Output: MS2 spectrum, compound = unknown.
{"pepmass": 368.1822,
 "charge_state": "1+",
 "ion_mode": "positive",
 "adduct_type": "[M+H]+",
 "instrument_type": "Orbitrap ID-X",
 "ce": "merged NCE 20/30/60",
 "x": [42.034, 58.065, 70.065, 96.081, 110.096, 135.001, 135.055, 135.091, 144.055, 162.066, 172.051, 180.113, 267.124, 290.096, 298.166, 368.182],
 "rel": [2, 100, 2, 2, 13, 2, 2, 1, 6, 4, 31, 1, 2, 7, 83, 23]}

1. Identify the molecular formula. C18H21N7O2
2. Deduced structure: O=C(NCC1CCCN(Cc2ncon2)C1)c1cccc(-n2cncn2)c1
